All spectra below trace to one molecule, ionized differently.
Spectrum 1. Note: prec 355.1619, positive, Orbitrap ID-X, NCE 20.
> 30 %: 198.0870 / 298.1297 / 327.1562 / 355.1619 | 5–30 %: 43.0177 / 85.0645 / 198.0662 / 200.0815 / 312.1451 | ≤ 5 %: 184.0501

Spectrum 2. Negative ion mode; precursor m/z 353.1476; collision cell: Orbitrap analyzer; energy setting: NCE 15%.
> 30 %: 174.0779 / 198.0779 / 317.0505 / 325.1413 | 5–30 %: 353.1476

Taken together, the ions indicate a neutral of 354.1546 from 355.1619 as [M+H]+, 354.1549 from 353.1476 as [M-H]-.
Question: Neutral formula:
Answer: C16H18N8O2
Question: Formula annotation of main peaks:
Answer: from the [M+H]+ precursor, 184.0501 C10H6N3O+; 85.0645 C5H9O+; 43.0177 C2H3O+
Question: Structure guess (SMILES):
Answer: Cn1nnnc1-c1cccc(NC(=O)c2cn(CC3(C)COC3)nn2)c1
